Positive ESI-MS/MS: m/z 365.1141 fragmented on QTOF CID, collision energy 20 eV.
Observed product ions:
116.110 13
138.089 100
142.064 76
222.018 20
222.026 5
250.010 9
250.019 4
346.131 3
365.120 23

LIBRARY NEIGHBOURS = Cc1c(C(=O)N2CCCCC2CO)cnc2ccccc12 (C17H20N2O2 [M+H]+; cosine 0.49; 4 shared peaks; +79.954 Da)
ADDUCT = [M+Na]+
CANDIDATE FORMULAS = C15H22N2O5S (-0.2 ppm), C11H18F4N6S (-0.3 ppm), C18H19ClN4O (+0.4 ppm), C13H16F2N6O3 (-0.9 ppm), C11H24ClN4O4P (+7.3 ppm); 75 CHNOPSFCl formulas within 10 ppm
FORMULA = C15H22N2O5S
SMILES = COC1CCN(S(=O)(=O)NC(Cc2ccccc2)C(=O)O)CC1
